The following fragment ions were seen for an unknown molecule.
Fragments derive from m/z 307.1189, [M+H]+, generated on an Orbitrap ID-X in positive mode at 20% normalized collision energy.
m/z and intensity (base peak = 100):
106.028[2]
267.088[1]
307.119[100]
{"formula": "C17H14N4O2", "smiles": "O=C(Nc1ccc2ncn(C3CC3)c(=O)c2c1)c1cccnc1"}
